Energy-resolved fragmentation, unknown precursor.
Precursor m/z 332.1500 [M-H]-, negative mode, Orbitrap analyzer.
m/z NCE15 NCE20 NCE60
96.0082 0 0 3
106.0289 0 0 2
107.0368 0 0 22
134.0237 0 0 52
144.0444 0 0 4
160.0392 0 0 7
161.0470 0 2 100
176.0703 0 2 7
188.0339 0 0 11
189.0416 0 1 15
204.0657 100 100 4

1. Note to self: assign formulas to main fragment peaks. 204.0657 C11H10NO3-, 189.0416 C10H7NO3-, 188.0339 C10H6NO3-, 134.0237 C7H4NO2-, 107.0368 C6H5NO-
2. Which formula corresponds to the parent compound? C18H23NO5
3. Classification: Anilides
4. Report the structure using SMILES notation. COc1ccc(NC(=O)C2CC(=O)OC23CCOC(C)(C)C3)cc1
